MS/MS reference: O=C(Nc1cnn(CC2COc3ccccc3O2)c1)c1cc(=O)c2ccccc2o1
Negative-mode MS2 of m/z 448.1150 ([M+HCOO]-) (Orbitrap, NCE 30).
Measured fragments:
5–30 %: 109.0286. > 30 %: 402.1082 [C22H16N3O5-], 145.0284, 108.0197 [C4H2N3O-].
